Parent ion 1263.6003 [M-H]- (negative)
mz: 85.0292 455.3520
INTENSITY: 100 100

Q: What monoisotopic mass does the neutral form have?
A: 1264.6088
Q: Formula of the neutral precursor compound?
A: C60H96O28
Q: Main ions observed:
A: 85.0292 C4H5O2-
Q: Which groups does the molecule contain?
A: carboxylic acid; ester; alcohol; glycoside
Q: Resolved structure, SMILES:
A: CC1OC(OC2C(CO)OC(OCC3OC(OC(=O)C45CCC(C)(C)CC4C4=CCC6C7(C)CCC(OC8OC(C(=O)O)C(O)C(OC9OC(CO)C(O)C(O)C9O)C8O)C(C)(C)C7CCC6(C)C4(C)CC5)C(O)C(O)C3O)C(O)C2O)C(O)C(O)C1O
Q: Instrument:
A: Orbitrap ID-X
Q: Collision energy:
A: merged NCE 20/45/60
